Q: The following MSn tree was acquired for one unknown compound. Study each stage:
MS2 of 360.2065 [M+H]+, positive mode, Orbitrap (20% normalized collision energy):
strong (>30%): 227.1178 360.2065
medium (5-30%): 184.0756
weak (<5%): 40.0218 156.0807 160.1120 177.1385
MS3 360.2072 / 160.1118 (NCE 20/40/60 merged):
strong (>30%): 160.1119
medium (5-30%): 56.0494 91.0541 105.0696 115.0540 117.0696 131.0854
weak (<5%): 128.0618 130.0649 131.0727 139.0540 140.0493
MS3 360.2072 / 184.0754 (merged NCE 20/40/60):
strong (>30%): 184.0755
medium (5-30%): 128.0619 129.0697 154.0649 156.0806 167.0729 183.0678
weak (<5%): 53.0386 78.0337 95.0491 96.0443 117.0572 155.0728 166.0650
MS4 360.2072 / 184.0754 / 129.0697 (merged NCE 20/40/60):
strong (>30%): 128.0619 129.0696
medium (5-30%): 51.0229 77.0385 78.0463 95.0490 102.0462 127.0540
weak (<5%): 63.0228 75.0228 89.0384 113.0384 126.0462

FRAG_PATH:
C23H26N3O+, minus C12H12N2O gives C11H14N+
C23H26N3O+, minus C11H16N2 gives C12H10NO+, minus C2HNO gives C10H9+
Formula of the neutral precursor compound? C23H25N3O. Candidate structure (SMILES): C1c2ccccc2CCN1CCNC(=O)Cc1cccn1-c1ccccc1. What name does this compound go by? 2-(1-PHENYL-1H-PYRROL-2-YL)-N-[2-(1,2,3,4-TETRAHYDROISOQUINOLIN-2-YL)ETHYL]ACETAMIDE.
